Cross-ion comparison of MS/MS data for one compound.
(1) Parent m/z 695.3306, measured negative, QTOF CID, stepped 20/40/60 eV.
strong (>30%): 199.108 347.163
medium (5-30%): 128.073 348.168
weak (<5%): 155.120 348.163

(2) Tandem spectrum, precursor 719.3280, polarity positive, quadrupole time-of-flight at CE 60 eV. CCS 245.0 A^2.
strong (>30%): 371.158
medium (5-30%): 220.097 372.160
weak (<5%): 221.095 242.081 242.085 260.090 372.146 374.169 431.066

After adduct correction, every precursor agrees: 348.1689 from 695.3306 as [2M-H]-, 348.1694 from 719.3280 as [2M+Na]+.
1. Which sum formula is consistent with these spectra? C18H24N2O5
2. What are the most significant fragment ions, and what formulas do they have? from the [2M+Na]+ precursor, 371.158 C18H24N2NaO5+; 220.097 C12H14NO3+
3. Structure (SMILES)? COc1ccccc1CC(=O)N(C)CC(=O)N1CCC(C(=O)O)CC1
